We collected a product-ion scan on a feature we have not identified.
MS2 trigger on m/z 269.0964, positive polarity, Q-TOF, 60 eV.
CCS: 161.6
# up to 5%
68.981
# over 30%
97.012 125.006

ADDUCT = [M+H]+
FORMULA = C12H16N2O3S
RDBE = 6
GROUPS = amide; alcohol; piperazine; thiophene
NAME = 2-hydroxy-1-[4-(4-methylthiophene-3-carbonyl)piperazin-1-yl]ethan-1-one
SMILES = C1CN(C(=O)CO)CCN1C(=O)c1cscc1C
